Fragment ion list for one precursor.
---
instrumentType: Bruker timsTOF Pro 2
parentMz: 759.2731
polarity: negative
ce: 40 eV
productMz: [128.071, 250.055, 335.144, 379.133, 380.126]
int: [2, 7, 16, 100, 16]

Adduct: [2M-H]-
Formula: C18H24N2O5S
Smiles: O=C(O)C1CCCN(S(=O)(=O)C2CCCN(C(=O)c3ccccc3)C2)C1
